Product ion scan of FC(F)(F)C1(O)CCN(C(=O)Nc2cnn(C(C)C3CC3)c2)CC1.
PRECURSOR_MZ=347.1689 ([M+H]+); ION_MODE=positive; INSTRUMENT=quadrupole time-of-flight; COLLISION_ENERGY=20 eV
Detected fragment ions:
peak_mz 69.070 int 36
peak_mz 170.080 int 55
peak_mz 178.098 int 95
peak_mz 279.107 int 999
peak_mz 347.170 int 253
Ion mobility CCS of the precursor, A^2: 185.4
